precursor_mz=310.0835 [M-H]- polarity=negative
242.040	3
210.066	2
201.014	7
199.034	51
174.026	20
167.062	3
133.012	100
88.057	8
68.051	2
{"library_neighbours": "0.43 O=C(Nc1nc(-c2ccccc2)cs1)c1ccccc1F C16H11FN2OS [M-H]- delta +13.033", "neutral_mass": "311.0904", "formula": "C14H15F2N3OS", "fragments": "201.014 C10H5N2OS-; 174.026 C9H6N2S-; 88.057 C4H7FN-", "name": "3-(2,2-difluoroethyl)-3-ethyl-1-(5-phenyl-1,3-thiazol-2-yl)urea", "smiles": "CCN(CC(F)F)C(=O)Nc1ncc(-c2ccccc2)s1", "instrument": "Bruker timsTOF Pro 2", "collision_energy": "40 eV", "ccs": "172.3"}
